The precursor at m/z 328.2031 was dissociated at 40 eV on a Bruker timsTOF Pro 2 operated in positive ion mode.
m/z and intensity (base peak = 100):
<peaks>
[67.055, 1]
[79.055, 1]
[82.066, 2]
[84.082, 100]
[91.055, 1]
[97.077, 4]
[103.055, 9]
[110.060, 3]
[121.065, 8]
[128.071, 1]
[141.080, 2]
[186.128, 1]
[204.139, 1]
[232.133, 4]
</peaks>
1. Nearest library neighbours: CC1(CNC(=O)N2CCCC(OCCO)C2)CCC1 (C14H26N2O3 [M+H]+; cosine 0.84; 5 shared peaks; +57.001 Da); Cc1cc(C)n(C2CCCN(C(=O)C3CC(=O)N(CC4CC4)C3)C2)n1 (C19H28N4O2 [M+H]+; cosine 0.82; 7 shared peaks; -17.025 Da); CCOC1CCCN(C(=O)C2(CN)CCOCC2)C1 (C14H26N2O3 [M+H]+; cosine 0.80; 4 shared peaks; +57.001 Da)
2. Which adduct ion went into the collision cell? [M+H]+
3. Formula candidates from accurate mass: C14H28F3N3S (+0.7 ppm), C13H27F2N3O4 (-3.5 ppm), C19H25N3O2 (+3.5 ppm), C14H23F2N7 (-7.6 ppm), C9H29N9S2 (-8.9 ppm); 26 CHNOPSFCl formulas within 10 ppm
4. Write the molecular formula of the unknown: C19H25N3O2
5. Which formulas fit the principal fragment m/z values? 232.133 C14H18NO2+; 121.065 C8H9O+; 103.055 C8H7+; 97.077 C5H9N2+; 84.082 C5H10N+
6. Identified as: (2S)-1-[3-(2-ethyl-1H-imidazol-1-yl)piperidin-1-yl]-2-hydroxy-3-phenylpropan-1-one
7. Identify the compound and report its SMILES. CCc1nccn1C1CCCN(C(=O)C(O)Cc2ccccc2)C1
